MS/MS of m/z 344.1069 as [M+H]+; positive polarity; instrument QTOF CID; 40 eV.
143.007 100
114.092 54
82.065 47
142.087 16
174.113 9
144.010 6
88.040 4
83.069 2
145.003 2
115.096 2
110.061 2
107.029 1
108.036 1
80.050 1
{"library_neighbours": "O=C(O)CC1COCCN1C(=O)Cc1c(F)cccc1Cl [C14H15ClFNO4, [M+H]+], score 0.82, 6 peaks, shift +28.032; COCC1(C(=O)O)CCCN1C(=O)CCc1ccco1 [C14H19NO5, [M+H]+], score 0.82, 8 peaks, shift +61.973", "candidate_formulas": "C25H13NO (-0.3 ppm), C16H19ClFNO4 (+2.8 ppm), C10H20ClFN5O3P (+5.8 ppm), C16H20Cl2FN3 (-6.4 ppm); 77 CHNOPSFCl formulas within 10 ppm", "formula": "C16H19ClFNO4", "fragments": "174.113 C8H16NO3+, 143.007 C7H5ClF+, 142.087 C7H12NO2+, 114.092 C6H12NO+, 88.040 C3H6NO2+, 82.065 C5H8N+", "smiles": "COC(=O)C1CC(OC)CCN1C(=O)Cc1c(F)cccc1Cl", "name": "methyl 1-[2-(2-chloro-6-fluorophenyl)acetyl]-4-methoxypiperidine-2-carboxylate"}
